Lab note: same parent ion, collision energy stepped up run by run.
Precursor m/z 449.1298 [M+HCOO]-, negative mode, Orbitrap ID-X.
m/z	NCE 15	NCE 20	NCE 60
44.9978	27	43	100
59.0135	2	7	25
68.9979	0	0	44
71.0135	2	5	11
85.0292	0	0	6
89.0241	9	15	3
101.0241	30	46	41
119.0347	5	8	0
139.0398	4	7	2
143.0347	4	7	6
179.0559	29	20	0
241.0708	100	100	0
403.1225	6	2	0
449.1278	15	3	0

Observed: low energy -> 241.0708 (C11H13O6-) base peak; high energy -> 44.9978 (CHO2-) base peak.
1. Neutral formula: C17H24O11
2. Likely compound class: Terpene glycosides
3. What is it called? Theviridoside
4. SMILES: COC(=O)C1=COC(OC2OC(CO)C(O)C(O)C2O)C2C(CO)=CCC12O
